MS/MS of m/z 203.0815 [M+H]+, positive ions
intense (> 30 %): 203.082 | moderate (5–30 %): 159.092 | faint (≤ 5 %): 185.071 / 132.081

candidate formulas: C11H10N2O2 (0.0 ppm), C8H14ClF3 (+3.0 ppm), C6H11ClN6 (+4.2 ppm), C6H13F3N2S (-4.6 ppm)
formula: C11H10N2O2
smiles: Cc1cc(C(=O)O)ccc1-n1cccn1
instrument: Orbitrap ID-X
collision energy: NCE 20%
